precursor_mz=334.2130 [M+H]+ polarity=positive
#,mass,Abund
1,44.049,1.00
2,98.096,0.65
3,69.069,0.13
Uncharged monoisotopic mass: 333.2052. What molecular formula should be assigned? C18H27N3O3. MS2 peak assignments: 98.096 C6H12N+, 69.069 C5H9+, 44.049 C2H6N+. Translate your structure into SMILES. Cc1cc(OCC2CCCN(C(=O)NC3CCOCC3)C2)ccn1. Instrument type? Orbitrap ID-X. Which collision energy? 60% (normalized).
